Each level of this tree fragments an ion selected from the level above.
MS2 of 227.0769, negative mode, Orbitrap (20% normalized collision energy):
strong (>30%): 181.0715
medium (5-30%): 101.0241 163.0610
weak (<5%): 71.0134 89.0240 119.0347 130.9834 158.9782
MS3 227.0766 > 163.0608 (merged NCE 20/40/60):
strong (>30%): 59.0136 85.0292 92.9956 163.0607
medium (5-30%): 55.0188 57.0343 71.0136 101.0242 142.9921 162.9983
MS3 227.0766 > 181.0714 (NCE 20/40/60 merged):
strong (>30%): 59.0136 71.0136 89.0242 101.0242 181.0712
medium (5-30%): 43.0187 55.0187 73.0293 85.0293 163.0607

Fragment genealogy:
C7H15O8- -(CH4O3)-> C6H11O5-
C7H15O8- -(CH2O2)-> C6H13O6-
Q: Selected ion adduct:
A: [M+HCOO]-
Q: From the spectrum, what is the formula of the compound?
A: C6H14O6
Q: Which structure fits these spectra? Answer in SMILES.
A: OCC(O)C(O)C(O)C(O)CO
Q: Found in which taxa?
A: Theonella swinhoei, Aronia melanocarpa, among others
